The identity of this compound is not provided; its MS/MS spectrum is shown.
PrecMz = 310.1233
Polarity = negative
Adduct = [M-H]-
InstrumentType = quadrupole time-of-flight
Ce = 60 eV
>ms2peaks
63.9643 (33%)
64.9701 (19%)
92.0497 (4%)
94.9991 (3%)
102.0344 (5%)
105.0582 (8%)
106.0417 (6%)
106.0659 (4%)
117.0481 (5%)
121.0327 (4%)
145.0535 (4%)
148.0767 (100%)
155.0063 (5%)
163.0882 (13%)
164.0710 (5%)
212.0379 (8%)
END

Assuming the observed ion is [M-H]-, M is 310.1233 + 1.0073 = 311.1306 Da.
Searched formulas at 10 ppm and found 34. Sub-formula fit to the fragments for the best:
C14H21N3O3S +0.7 ppm, 84%
C8H22N7O2PS +4.0 ppm, 82%
C14H18FN3O4 +7.8 ppm, 73%
Coverage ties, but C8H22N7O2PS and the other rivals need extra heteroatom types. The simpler C14H21N3O3S is right (+0.7 ppm; RDBE 6).
The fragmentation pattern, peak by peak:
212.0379 C9H10NO3S-, loss of C5H10N2
148.0767 C9H10NO-, loss of C5H10N2O2S
105.0582 C7H7N-, loss of C7H13N2O3S
64.9701 HO2S-, loss of C14H19N3O
63.9643 O2S-, loss of C14H20N3O
Substructure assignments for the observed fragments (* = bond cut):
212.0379 *S(=O)(=O)c1cccc(C(=O)N(C)C)c1
148.0767 *c1cccc(C(=O)N(C)C)c1
Our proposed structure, CN(C)C(=O)c1cccc(S(=O)(=O)NCC2CCCN2)c1, matches the formula C14H21N3O3S.
Configuration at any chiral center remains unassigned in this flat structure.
